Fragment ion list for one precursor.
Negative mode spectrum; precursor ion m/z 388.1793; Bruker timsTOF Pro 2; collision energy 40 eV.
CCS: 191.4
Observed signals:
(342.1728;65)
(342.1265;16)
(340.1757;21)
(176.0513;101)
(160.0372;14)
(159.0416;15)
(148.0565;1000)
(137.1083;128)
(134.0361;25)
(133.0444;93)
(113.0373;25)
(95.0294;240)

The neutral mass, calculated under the [M+HCOO]- assumption, is 388.1793 - 44.9982 = 343.1811 Da.
Elemental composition C18H22FN5O (+0.8 ppm, RDBE 10), picked from 37 formulas within 10 ppm.
Fragment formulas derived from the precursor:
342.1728 C18H21FN5O-, loss of formic acid from the adduct (CH2O2)
176.0513 C10H7FNO-, loss of C9H16N4O2
148.0565 C9H7FN-, loss of C10H16N4O3
137.1083 C8H13N2-, loss of C11H10FN3O3
133.0444 C9H6F-, loss of C10H17N5O3
95.0294 C6H4F-, loss of C13H19N5O3
Fragmentation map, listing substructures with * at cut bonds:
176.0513 *C(=O)NC1CCc2c(F)cccc21
148.0565 *NC1CCc2c(F)cccc21
133.0444 *C1CCc2c(F)cccc21
95.0294 *c1cccc(F)c1*
With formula C18H22FN5O, the structure that explains the spectrum is n1ccn(CC2CCN(C(=O)NC3CCc4c(F)cccc43)CC2)n1.
